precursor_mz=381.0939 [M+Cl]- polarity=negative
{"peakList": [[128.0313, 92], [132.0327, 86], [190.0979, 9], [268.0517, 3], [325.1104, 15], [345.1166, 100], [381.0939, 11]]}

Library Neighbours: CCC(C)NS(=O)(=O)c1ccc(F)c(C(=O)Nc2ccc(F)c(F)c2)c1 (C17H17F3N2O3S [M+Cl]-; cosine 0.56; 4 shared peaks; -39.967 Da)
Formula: C17H16F2N4O2
Fragments: 345.1166 C17H15F2N4O2-, 325.1104 C17H14FN4O2-, 190.0979 C10H12N3O-, 128.0313 C6H4F2N-
Neutral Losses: ClH (hydrogen chloride) to 345.1166
Smiles: CN(C)Cc1noc2ccc(NC(=O)Nc3c(F)cccc3F)cc12
Instrument: Orbitrap ID-X
Collision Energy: NCE 15/20/60 merged
